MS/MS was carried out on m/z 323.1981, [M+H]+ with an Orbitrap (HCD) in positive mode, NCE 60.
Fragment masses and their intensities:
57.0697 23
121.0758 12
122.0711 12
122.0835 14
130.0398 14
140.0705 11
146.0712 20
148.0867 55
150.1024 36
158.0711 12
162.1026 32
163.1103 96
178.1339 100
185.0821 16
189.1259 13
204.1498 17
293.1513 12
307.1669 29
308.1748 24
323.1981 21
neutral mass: 322.1906
formula: C18H22N6
smiles: CC(C)(C)c1ccc(N2CCN(c3ccc(C#N)nc3)CC2)nn1
